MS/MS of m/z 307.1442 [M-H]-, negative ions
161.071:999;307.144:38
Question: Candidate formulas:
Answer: C14H21ClN6 (-0.5 ppm), C11H24N4O4S (-1.1 ppm), C12H17FN8O (+1.8 ppm), C19H20N2O2 (-3.2 ppm); 14 CHNOPSFCl formulas within 5 ppm
Question: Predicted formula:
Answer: C19H20N2O2
Question: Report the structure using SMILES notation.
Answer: O=C(CCCc1ccccc1)Nc1ccc2c(c1)CCC(=O)N2
Question: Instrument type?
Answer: Orbitrap ID-X
Question: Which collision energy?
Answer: 45% (normalized)
